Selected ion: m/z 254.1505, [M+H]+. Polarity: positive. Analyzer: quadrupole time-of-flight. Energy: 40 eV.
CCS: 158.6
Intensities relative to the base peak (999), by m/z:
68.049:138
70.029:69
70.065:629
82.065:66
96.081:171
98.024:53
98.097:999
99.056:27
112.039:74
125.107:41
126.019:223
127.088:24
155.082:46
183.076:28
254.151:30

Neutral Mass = 253.1426
Precursor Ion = C12H20N3O3+
Fragments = 126.019 C5H4NO3+; 98.097 C6H12N+; 70.065 C4H8N+
Diagnostic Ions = 70.065 = pyrrolinium (proline/pyrrolidine immonium)
Formula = C12H19N3O3
Rdbe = 5
Groups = amide; methoxy; tertiary amine; pyrrolidine
Smiles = CCN1CCC(N(C)C(=O)c2cc(OC)no2)C1
